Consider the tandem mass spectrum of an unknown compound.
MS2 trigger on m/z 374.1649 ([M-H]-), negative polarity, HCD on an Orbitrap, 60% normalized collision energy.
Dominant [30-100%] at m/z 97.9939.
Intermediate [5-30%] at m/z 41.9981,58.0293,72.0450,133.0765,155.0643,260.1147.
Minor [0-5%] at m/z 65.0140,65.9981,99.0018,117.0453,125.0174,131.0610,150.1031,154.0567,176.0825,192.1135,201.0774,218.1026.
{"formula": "C18H25N5O2S", "smiles": "C1Cn2ncc(C(=O)Nc3ncc(C(C)(C)C)s3)c2CC1CNC(C)=O"}
